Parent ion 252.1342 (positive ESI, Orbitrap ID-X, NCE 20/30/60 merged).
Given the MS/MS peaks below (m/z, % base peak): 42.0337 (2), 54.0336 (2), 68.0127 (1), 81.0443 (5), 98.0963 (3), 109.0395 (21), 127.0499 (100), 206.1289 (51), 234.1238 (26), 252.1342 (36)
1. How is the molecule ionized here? [M+H]+
2. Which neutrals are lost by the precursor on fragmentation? H2O (water) to 234.1238, CH2O2 (formic acid (or H2O + CO)) to 206.1289
3. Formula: C12H17N3O3
4. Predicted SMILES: c1c(C(=O)N2CCCC(C)(C(=O)O)C2)ncn1C
